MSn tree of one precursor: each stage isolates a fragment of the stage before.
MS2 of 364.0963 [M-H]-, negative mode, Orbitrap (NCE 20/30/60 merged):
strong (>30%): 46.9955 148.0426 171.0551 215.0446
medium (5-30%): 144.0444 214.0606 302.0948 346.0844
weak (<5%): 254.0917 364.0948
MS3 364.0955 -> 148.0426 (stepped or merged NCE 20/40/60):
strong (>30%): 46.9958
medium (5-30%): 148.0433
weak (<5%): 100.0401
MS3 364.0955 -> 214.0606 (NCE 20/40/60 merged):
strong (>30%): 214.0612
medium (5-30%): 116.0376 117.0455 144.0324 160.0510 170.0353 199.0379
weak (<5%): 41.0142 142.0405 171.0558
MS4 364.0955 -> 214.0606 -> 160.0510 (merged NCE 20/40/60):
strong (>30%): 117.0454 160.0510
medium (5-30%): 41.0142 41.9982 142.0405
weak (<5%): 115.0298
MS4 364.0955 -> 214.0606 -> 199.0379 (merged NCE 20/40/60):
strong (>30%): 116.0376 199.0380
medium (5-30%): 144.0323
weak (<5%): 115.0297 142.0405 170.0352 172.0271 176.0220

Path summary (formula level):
C16H18N3O5S- -(C11H8N2O3)-> C5H10NO2S-
C16H18N3O5S- -(C5H10O3S)-> C11H8N3O2- -(C3H2O)-> C8H6N3O-
C16H18N3O5S- -(C5H10O3S)-> C11H8N3O2- -(CH3)-> C10H5N3O2-
Which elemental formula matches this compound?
C16H19N3O5S
Can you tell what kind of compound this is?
Organic acids and derivatives > Carboxylic acids and derivatives
Compound:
EiM07-17664
Deduced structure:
CSCCC(NC(=O)C(C)n1c(=O)[nH]c2ccccc2c1=O)C(=O)O
